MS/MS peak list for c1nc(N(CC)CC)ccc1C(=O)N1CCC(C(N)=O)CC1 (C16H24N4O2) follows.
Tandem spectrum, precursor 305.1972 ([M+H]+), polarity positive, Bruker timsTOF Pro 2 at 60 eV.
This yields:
Medium at m/z 78.0349 [C5H4N+] 82.0663 [C5H8N+] 93.0458 [C5H5N2+] 94.0661 [C6H8N+] 106.0298 [C6H4NO+] 121.0405 [C6H5N2O+] 121.0768 [C7H9N2+].
Large at m/z 149.0715 [C8H9N2O+].
Ion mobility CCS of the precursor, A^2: 180.0
